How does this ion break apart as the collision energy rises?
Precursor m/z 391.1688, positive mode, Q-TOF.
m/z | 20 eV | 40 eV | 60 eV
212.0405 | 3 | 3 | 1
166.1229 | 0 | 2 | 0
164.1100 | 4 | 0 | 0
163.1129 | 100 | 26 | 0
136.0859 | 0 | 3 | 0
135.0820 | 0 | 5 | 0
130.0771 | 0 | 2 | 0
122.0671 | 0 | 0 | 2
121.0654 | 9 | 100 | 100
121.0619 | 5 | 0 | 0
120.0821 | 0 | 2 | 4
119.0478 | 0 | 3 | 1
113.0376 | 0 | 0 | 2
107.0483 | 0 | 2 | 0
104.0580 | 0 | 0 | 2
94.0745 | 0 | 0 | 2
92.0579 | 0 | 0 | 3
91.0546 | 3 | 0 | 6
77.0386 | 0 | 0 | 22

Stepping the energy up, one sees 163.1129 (C11H15O+) lose its lead to 121.0654 (C8H9O+).
Question: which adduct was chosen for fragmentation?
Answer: [M+H]+
Question: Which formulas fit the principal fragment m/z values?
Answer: 163.1129 C11H15O+; 121.0654 C8H9O+; 77.0386 C6H5+
Question: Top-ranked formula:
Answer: C20H26N2O4S
Question: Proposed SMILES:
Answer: Cc1cc(OCCC)ccc1CNC(=O)c1cc(S(=O)(=O)NC)ccc1C
